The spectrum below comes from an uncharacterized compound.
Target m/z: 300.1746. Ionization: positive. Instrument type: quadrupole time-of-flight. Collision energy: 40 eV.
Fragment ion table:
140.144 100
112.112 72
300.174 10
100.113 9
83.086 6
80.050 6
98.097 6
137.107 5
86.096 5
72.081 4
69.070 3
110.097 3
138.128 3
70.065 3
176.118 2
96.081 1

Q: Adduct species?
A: [M+H]+
Q: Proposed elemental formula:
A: C14H25N3O2S
Q: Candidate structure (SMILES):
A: N(C(C)CN1CCCC(C)C1)S(=O)(=O)CC1(C#N)CC1
